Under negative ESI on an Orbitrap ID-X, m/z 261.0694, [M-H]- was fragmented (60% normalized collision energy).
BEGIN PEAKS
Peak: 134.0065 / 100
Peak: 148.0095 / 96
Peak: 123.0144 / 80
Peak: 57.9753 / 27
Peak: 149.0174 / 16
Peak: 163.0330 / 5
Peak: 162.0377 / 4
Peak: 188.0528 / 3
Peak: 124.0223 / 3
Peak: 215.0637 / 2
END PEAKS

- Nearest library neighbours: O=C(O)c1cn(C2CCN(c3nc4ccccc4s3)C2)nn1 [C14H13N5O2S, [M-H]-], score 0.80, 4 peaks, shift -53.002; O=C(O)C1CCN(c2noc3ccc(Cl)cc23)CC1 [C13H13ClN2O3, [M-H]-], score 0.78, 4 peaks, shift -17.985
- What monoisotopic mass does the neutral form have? 262.0776
- State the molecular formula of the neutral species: C13H14N2O2S
- Peak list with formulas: 163.0330 C8H7N2S-, 162.0377 C9H8NS-, 149.0174 C7H5N2S-, 148.0095 C7H4N2S-, 134.0065 C7H4NS-
- Top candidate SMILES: O=C(O)C1CCN(c2nc3ccccc3s2)CC1
